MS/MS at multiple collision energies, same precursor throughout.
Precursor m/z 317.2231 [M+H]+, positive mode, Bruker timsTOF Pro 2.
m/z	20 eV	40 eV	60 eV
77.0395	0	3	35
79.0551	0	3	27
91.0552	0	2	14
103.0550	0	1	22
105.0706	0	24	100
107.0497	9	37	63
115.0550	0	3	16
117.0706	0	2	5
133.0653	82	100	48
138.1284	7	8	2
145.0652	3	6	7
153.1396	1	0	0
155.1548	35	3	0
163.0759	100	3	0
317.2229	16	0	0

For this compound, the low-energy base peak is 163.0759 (C10H11O2+) and the high-energy base peak is 105.0706 (C8H9+).
FORMULA	C19H28N2O2
SMILES	OCC1COc2ccccc2C1NC1CCN(CC2CC2)CC1
